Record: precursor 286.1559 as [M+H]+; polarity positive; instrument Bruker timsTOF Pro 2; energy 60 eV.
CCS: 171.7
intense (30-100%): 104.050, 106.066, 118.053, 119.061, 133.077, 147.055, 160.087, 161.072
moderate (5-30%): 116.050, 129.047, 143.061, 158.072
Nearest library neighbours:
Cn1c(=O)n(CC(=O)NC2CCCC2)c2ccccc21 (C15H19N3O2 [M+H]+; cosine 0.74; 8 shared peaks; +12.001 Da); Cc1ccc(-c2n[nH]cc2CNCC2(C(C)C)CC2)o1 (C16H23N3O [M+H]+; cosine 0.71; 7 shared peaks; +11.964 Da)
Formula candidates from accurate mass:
C9H19N9S (+0.7 ppm), C13H20FN3O3 (-0.9 ppm), C16H19N3O2 (+3.1 ppm), C8H23N5O4S (+5.4 ppm), C13H23N3O2S (-8.7 ppm); 20 CHNOPSFCl formulas within 10 ppm
MolecularFormula:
C16H19N3O2
Peak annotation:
160.087 C9H10N3+; 133.077 C8H9N2+; 129.047 C8H5N2+; 119.061 C7H7N2+; 118.053 C7H6N2+
RDBE:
9
Structure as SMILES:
c1(-c2ccc3c(c2)OCO3)c(C2CCCC2)[nH]n(C)c1=N
